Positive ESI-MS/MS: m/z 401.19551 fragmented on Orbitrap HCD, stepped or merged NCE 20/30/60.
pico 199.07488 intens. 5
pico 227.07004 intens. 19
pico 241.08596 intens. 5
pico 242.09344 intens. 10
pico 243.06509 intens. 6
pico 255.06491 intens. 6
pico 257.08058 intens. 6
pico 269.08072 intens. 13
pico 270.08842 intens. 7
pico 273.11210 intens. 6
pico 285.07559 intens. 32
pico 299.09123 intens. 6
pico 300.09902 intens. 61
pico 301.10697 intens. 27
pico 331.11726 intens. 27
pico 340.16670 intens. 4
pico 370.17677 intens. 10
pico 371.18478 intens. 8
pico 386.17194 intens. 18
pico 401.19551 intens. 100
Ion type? [M+H]+
Anyone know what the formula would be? C23H28O6
Exercise: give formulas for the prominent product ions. 386.17194 C22H26O6+, 331.11726 C18H19O6+, 301.10697 C17H17O5+, 300.09902 C17H16O5+, 285.07559 C16H13O5+
Which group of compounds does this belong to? Phenylpropanoids and polyketides > Tannins > Hydrolyzable tannins
To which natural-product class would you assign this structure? Shikimates and Phenylpropanoids; Lignans
Please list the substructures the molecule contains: methoxy; benzene ring
Name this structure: Schisandrin B
Please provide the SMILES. COc1cc2c(c(OC)c1OC)-c1c(cc3c(c1OC)OCO3)CC(C)C(C)C2
Most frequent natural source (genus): Schisandra
